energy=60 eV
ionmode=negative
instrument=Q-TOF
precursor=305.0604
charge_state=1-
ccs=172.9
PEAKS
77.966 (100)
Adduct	[M-H]-
Formula	C14H14N2O4S
Groups	amide, sulfonamide, benzene ring, furan
Smiles	NS(=O)(=O)c1ccc(C(=O)N2CCc3ccccc3C2)o1
Name	5-(1,2,3,4-tetrahydroisoquinoline-2-carbonyl)furan-2-sulfonamide
